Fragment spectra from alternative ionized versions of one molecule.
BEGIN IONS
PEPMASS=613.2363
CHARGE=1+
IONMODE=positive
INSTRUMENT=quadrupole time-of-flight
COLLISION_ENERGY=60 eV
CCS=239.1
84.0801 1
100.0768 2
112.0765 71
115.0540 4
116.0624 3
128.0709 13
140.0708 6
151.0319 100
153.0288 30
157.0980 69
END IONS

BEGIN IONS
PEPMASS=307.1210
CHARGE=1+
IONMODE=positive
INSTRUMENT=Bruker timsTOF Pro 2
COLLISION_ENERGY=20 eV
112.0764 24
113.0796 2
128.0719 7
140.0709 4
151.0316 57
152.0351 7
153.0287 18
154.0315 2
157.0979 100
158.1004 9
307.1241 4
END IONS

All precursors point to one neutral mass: 306.1145 from 613.2363 as [2M+H]+; 306.1137 from 307.1210 as [M+H]+.
- Deduce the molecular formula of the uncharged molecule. C16H19ClN2O2
- Top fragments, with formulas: from the [2M+H]+ precursor, 157.0980 C7H13N2O2+, 151.0319 C9H8Cl+, 140.0708 C7H10NO2+, 128.0709 C6H10NO2+, 112.0765 C6H10NO+
- Which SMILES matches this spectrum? CC1(C(=O)NC2CCc3c(Cl)cccc32)CCC(=O)NC1
